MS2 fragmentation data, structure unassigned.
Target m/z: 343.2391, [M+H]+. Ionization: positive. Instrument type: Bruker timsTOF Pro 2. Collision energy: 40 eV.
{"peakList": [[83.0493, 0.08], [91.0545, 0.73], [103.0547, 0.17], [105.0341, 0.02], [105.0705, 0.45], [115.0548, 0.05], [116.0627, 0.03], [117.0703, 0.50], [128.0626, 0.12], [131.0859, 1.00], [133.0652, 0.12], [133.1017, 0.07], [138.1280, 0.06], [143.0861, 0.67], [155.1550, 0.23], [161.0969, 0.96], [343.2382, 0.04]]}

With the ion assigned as [M+H]+, the free molecule has mass 343.2391 - 1.0073 = 342.2318.
20 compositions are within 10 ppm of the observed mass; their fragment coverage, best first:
C21H30N2O2 +3.2 ppm, 100%
C14H27FN8O +7.7 ppm, 86%
C26H30 -8.6 ppm, 72%
Formula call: C21H30N2O2 | +3.2 ppm | RDBE 8
Here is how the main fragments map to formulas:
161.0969 C11H13O+, loss of C10H18N2O
155.1550 C9H19N2+, loss of C12H12O2
143.0861 C11H11+, loss of C10H20N2O2
131.0859 C10H11+, loss of C11H20N2O2
117.0703 C9H9+, loss of C12H22N2O2
105.0705 C8H9+, loss of C13H22N2O2
91.0545 C7H7+, loss of C14H24N2O2
Fragment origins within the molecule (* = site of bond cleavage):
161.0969 *C1(c2ccccc2)CCOCC1
155.1550 *N1CCC(C2CCNC2)CC1
Our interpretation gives 1-(4-phenyloxane-4-carbonyl)-4-(pyrrolidin-3-yl)piperidine (C21H30N2O2): c1(C2(C(=O)N3CCC(C4CCNC4)CC3)CCOCC2)ccccc1
